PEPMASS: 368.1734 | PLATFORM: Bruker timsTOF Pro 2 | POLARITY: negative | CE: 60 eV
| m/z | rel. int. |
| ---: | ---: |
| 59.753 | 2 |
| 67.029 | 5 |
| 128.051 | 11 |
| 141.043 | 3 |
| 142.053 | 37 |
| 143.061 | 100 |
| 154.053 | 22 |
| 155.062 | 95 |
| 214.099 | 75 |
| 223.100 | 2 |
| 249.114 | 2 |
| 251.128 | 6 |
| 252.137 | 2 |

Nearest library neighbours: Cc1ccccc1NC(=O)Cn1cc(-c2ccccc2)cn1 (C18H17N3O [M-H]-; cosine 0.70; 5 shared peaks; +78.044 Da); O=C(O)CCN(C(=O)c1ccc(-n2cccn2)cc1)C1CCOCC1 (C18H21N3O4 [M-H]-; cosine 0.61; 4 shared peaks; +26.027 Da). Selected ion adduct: [M+HCOO]-. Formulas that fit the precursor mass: C15H22FN5O2 (-1.7 ppm), C18H21N5O (+1.8 ppm), C13H27FN3O3P (-6.8 ppm), C12H26ClN5O3 (+8.6 ppm); 22 CHNOPSFCl formulas within 10 ppm. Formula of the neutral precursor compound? C18H21N5O. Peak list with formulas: 214.099 C12H12N3O-; 155.062 C10H7N2-; 154.053 C10H6N2-; 143.061 C9H7N2-; 128.051 C9H6N-; 67.029 C3H3N2-. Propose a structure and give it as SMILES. CCNC(=O)c1cc(NCc2ccnn2CC)nc2ccccc12. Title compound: N-ethyl-2-{[(1-ethyl-1H-pyrazol-5-yl)methyl]amino}quinoline-4-carboxamide.
